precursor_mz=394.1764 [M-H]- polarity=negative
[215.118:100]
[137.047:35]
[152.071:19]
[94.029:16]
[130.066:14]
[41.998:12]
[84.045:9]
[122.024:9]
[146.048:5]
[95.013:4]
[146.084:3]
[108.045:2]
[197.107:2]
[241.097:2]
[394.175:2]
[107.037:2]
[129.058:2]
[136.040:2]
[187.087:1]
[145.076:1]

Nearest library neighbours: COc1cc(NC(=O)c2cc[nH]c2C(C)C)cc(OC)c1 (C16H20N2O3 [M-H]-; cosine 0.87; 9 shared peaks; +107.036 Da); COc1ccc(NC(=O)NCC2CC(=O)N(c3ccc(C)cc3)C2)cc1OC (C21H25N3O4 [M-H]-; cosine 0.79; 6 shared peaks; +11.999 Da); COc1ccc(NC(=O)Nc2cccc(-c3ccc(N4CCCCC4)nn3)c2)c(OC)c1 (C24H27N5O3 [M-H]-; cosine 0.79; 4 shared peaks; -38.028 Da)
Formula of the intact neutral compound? C22H25N3O4
Best-matching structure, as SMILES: COc1cc(NC(=O)Nc2ccc3c(c2)CCCN3C(=O)C2CC2)cc(OC)c1
Instrument: Orbitrap ID-X, MSn scans merged into one pseudo-MS2
Collision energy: NCE 15/20/40/60 merged
